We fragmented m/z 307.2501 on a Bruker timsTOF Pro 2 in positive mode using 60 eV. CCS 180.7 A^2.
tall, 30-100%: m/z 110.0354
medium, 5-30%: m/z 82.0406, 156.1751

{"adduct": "[M+H]+", "formula": "C17H30N4O", "smiles": "CCC1(CC)CCCN(C(=O)Nc2ccn(C(C)C)n2)CC1"}
